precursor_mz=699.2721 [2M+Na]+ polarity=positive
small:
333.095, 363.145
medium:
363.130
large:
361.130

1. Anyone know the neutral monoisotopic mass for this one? 338.1413
2. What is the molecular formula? C15H22N4O3S
3. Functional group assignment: amide; tertiary amine; piperazine; thiazole
4. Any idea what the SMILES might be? Cc1csc(=O)n1CC(=O)N1CCN(CC(=O)NC2CC2)CC1
5. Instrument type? Bruker timsTOF Pro 2
6. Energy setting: 60 eV
7. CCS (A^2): 243.3
